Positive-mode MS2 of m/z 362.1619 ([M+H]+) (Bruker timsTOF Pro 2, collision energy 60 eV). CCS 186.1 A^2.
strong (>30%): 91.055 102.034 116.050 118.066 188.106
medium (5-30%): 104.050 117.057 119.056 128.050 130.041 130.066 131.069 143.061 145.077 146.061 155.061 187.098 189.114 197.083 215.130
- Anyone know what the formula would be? C20H19N5O2
- Proposed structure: CCc1n[nH]c(-c2ccccc2NC(=O)C(C)Oc2ccc(C#N)cc2)n1
